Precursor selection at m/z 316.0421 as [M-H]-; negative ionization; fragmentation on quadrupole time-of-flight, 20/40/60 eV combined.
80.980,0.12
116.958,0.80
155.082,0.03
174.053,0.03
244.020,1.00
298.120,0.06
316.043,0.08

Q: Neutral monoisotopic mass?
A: 317.0489
Q: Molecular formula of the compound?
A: C13H16ClNO4S
Q: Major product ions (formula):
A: 244.020 C10H11ClNO2S-, 116.958 C4H2ClS-, 80.980 C4HS-
Q: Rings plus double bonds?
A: 6
Q: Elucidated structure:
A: O=C(O)CCN(CC1CCCO1)C(=O)c1ccc(Cl)s1
Q: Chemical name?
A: 3-[1-(5-chlorothiophen-2-yl)-N-[(oxolan-2-yl)methyl]formamido]propanoic acid
